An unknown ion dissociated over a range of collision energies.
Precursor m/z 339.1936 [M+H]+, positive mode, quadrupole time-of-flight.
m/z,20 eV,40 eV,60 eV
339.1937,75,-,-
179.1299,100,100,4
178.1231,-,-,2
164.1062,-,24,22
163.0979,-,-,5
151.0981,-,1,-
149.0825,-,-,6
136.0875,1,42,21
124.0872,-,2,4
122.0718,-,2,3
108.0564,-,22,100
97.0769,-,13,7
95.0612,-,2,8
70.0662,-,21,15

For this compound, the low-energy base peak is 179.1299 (C9H15N4+) and the high-energy base peak is 108.0564 (C5H6N3+).
Best-fit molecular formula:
C18H22N6O
Annotation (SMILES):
Cn1cc(N2CCN(Cc3nc4ccccc4c(=O)n3C)CC2)cn1
